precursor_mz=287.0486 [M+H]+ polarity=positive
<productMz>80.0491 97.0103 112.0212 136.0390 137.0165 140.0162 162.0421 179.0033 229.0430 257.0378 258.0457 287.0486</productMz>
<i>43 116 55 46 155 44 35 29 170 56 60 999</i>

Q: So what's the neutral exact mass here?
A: 286.0412
Q: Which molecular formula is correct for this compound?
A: C14H10N2O3S
Q: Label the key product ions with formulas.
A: 258.0457 C13H10N2O2S+, 257.0378 C13H9N2O2S+, 229.0430 C12H9N2OS+, 137.0165 C6H5N2S+, 136.0390 C7H6NO2+, 80.0491 C5H6N+
Q: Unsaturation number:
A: 11
Q: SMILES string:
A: c1cc(-c2csc(Nc3ccc4c(c3)OCO4)n2)co1
Q: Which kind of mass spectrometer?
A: Orbitrap ID-X
Q: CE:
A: stepped or merged NCE 20/45/60
